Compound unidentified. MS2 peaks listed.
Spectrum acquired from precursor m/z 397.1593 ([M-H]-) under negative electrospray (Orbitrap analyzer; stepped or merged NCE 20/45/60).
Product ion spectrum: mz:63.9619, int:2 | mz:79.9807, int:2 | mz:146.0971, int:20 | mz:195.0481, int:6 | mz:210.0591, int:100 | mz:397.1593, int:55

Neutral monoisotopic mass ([M-H]-): 397.1593 + 1.0073 = 398.1666 Da
The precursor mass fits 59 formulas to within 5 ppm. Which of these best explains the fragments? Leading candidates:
C22H26N2O3S +0.4 ppm, 100%
C12H24F2N8O3S +1.4 ppm, 100%
C19H27FN2O4S -2.5 ppm, 100%
C16H27N6O2PS +3.0 ppm, 100%
Tie-break: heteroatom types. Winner C22H26N2O3S (+0.4 ppm, RDBE 11); runner-up C12H24F2N8O3S needs more element kinds.
The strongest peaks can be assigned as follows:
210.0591 C10H12NO2S-, loss of C12H13NO
195.0481 C10H11O2S-, loss of C12H14N2O
146.0971 C10H12N-, loss of C12H13NO3S
Assign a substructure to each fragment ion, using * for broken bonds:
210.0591 *NS(=O)(=O)c1ccc2c(c1)CCCC2
195.0481 *S(=O)(=O)c1ccc2c(c1)CCCC2
Annotation: Cc1ccc(N2CC(CNS(=O)(=O)c3ccc4c(c3)CCCC4)CC2=O)cc1, C22H26N2O3S
Remember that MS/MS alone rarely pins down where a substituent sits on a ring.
